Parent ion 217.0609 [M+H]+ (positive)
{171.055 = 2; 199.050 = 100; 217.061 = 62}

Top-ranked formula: C11H8N2O3
Structure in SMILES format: c1ccc(-c2ccc(C(=O)O)c(=O)[nH]2)cn1
Which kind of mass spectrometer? Orbitrap ID-X
Which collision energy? 20% (normalized)
